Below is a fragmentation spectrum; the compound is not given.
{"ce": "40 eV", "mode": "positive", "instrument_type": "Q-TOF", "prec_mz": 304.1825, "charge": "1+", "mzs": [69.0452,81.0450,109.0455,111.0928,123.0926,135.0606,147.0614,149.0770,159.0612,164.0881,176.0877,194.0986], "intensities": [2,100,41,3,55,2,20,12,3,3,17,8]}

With [M+H]+ as the ion type, we get M = 304.1825 - 1.0073 = 303.1752.
Of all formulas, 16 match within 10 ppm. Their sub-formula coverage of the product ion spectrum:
C17H22FN3O +1.8 ppm, 100%
C14H23F2N3O2 -2.0 ppm, 75%
C10H19F2N9 +6.8 ppm, 93%
Fragment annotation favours C17H22FN3O, with a +1.8 ppm error and RDBE of 8.
Breaking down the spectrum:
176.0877 C11H11FN+, loss of C6H12N2O
149.0770 C10H10F+, loss of C7H13N3O
147.0614 C10H8F+, loss of C7H15N3O
109.0455 C7H6F+, loss of C10H17N3O; fluorobenzyl
81.0450 C4H5N2+, loss of C13H18FNO
These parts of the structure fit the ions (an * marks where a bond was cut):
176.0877 *CN1CC(*)CC1c1ccc(F)cc1
109.0455 *C(*)c1ccc(F)cc1
81.0450 *Cc1nccn1*
In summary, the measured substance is n1ccn(C(C)C)c1CN1CC(O)CC1c1ccc(F)cc1, of composition C17H22FN3O.
Configuration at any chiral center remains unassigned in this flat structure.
